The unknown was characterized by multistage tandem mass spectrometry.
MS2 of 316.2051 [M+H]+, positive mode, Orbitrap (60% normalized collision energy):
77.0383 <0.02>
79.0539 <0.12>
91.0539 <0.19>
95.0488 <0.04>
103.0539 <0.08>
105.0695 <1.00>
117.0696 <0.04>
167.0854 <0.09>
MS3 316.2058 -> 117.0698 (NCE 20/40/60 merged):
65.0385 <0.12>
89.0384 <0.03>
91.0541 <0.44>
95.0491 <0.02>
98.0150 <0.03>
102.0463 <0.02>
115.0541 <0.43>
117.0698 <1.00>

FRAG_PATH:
C23H26N+ -(C14H17N)-> C9H9+
{"formula": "C23H25N", "class": "Diphenylmethanes", "smiles": "CC(NCCC(c1ccccc1)c1ccccc1)c1ccccc1", "name": "fendiline"}
